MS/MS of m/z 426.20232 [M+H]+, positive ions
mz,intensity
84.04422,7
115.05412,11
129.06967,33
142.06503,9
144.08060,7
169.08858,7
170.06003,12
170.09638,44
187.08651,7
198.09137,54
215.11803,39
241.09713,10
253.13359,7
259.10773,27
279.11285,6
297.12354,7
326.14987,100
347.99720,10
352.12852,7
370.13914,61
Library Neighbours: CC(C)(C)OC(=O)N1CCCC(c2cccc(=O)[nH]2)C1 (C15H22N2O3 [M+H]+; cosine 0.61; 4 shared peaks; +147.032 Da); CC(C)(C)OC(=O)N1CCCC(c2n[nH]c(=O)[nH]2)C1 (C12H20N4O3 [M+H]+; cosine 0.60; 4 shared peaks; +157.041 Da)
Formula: C23H27N3O5
Precursor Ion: C23H28N3O5+
Smiles: CC(C)(C)OC(=O)NCCCC#Cc1cccc2c1CN(C1CCC(=O)NC1=O)C2=O
Name: tert-Butyl (5-(2-(2,6-dioxopiperidin-3-yl)-1-oxoisoindolin-4-yl)pent-4-yn-1-yl)carbamate
Instrument: Orbitrap ID-X, MSn scans merged into one pseudo-MS2
Collision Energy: stepped or merged NCE 15/20/40/60
